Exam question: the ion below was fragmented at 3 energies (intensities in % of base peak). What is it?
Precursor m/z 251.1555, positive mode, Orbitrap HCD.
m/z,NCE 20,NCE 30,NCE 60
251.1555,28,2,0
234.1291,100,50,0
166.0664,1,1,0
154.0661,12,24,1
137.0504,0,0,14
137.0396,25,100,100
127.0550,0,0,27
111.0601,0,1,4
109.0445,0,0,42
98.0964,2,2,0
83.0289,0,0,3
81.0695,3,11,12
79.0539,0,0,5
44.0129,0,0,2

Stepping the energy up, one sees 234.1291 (C14H17FNO+) lose its lead to 137.0396 (C8H6FO+).
Adduct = [M+H]+
Fragments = 234.1291 C14H17FNO+; 154.0661 C8H9FNO+; 137.0396 C8H6FO+; 109.0445 C7H6F+; 81.0695 C6H9+
Formula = C14H19FN2O
Smiles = Cc1cc(F)cc(C(=O)NC2CCCC2CN)c1
